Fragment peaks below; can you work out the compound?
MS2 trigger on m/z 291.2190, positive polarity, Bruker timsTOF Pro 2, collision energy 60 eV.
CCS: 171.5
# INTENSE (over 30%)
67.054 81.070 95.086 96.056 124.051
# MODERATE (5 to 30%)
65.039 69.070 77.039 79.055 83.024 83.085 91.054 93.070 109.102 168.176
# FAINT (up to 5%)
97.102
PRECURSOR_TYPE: [M+H]+. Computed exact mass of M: 290.2107. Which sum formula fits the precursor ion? C16H27N4O+. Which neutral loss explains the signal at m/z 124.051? C11H21N. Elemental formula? C16H26N4O. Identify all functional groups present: urea, piperidine, pyrazole. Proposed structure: Cn1ccc(NC(=O)N2CCCC3(CCCCCC3)C2)n1. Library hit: N-(1-methyl-1H-pyrazol-3-yl)-2-azaspiro[5.6]dodecane-2-carboxamide.
